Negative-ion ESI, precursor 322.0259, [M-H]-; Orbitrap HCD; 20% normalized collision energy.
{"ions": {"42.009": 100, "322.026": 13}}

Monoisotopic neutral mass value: 323.0341. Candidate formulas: C17H7F2N3S (+0.9 ppm), C13H11Cl2N5O (-2.8 ppm), C8H13ClF3N3O3S (+4.2 ppm), C7H13F3N3O4PS (+4.7 ppm); 46 CHNOPSFCl formulas within 5 ppm. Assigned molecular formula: C13H11Cl2N5O. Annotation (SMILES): Cn1nnnc1NCc1ccc(-c2ccc(Cl)cc2Cl)o1.
